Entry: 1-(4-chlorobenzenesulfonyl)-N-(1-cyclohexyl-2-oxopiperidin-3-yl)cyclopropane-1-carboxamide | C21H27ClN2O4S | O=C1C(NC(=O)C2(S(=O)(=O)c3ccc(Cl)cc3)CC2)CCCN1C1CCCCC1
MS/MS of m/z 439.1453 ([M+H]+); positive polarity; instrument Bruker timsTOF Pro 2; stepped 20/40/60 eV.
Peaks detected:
<pre>
    439.1455:100
    138.9951:54
    152.1436:17
    357.0673:14
    311.0618:13
    242.9893:11
    70.0657:11
    111.0001:8
    339.0566:7
    242.0038:7
    98.0604:6
    116.0625:6
    115.0547:5
    151.0312:4
    421.1351:3
    83.0859:3
    180.1384:2
</pre>
CCS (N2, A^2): 204.5
